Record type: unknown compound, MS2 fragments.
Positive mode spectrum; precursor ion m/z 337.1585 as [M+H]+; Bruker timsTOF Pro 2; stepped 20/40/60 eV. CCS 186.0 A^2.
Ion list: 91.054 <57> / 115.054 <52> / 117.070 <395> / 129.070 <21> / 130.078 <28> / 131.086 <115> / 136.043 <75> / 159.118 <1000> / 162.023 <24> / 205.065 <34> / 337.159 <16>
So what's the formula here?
C17H24N2O3S
Structure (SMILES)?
CC(NC(=O)N1CCS(=O)(=O)CC1)c1ccc2c(c1)CCCC2
Best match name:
1,1-dioxo-N-[1-(5,6,7,8-tetrahydronaphthalen-2-yl)ethyl]-1lambda6-thiomorpholine-4-carboxamide
